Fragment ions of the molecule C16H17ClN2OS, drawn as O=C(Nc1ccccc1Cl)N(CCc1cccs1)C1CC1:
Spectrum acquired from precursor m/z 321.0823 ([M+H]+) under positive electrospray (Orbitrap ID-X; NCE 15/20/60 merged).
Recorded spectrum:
m/z (Th)	norm. int.	Ion
67.0539	9.8	C5H7+
70.0649	23.4	C4H8N+
95.0487	6.6	C6H7O+
111.0260	100.0	C6H7S+
151.0576	5.2	C9H11S+
168.0843	97.3	C9H14NS+
223.0638	4.4	C11H12ClN2O+
321.0826	7.4	C16H18ClN2OS+
